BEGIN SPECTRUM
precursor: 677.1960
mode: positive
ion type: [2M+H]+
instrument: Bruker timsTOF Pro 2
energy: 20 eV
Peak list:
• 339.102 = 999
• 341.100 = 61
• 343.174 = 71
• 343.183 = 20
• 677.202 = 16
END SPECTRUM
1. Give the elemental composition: C15H18N2O5S
2. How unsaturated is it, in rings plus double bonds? 8
